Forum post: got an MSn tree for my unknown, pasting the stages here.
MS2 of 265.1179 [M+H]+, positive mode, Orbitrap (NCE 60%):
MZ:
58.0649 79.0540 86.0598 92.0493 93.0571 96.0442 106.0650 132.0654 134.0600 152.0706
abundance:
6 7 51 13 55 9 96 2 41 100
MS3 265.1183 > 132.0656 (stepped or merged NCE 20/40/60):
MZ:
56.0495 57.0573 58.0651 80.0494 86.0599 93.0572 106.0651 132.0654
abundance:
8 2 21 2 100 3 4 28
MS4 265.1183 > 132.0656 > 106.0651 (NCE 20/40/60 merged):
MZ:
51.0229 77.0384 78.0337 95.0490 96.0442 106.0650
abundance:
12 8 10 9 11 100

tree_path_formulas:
C13H17N2O4+ -(C8H7NO)-> C5H10NO3+
Formula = C13H16N2O4
Smiles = O=C(O)C1COCCN1C(=O)CCc1cccnc1
